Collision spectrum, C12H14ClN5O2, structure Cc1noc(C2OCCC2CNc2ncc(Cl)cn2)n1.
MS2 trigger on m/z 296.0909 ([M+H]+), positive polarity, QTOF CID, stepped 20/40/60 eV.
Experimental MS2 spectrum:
69.045	2	C3H5N2+
83.049	6	C5H7O+
107.048	6
112.990	8	C4H2ClN2+
114.055	2
115.006	10	C4H4ClN2+
126.055	5	C6H8NO2+
142.017	100	C5H5ClN3+
155.082	4	C7H11N2O2+
167.082	5	C8H11N2O2+
212.060	4	C9H11ClN3O+
240.054	11
296.092	21	C12H15ClN5O2+
CCS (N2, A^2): 161.5
